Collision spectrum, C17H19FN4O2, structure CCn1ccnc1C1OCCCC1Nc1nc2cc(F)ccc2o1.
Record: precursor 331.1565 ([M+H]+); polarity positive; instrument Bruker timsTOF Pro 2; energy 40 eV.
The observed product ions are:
large [over 30%] | 179.118 / 151.087
medium [5 to 30%] | 149.108 / 137.071 / 123.056 / 110.084 / 109.076 / 82.053
Collision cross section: 175.7
